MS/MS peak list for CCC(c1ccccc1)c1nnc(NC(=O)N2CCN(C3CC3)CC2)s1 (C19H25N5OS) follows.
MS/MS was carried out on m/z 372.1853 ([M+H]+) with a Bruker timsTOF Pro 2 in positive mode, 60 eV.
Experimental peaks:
BIG PEAKS [over 30%]: m/z 91.0551 [C7H7+]
MID-SIZE PEAKS [5 to 30%]: m/z 246.0701 [C12H12N3OS+],217.0315 [C10H7N3OS+],168.0239 [C6H6N3OS+],127.9922 [C3H2N3OS+],127.1239 [C7H15N2+],119.0861 [C9H11+],116.0506,98.0973 [C6H12N+],84.0814 [C5H10N+]
SMALL PEAKS [up to 5%]: m/z 100.9812,84.0684 [C4H8N2+]
Ion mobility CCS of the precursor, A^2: 197.5
